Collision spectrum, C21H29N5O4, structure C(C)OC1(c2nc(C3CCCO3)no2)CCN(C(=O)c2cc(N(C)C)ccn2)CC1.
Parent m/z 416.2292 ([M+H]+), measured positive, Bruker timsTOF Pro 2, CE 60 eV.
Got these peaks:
strong (>30%): 83.0497 121.0764
medium (5-30%): 106.0530 139.0870 149.0713 178.0977
weak (<5%): 93.0576 94.0656
